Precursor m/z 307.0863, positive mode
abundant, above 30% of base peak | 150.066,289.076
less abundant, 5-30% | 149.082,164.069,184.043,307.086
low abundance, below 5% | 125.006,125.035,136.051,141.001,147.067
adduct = [M+H]+
formula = C13H14N4O3S
fragments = 289.076 C13H13N4O2S+; 184.043 C8H10NO2S+; 150.066 C7H8N3O+
neutral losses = H2O (water) to 289.076
smiles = O=S(=O)(NCCNC(=O)c1cnccn1)c1ccccc1
name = N-{2-[(phenylsulfonyl)amino]ethyl}pyrazine-2-carboxamide
instrument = Orbitrap ID-X
collision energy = 20% (normalized)
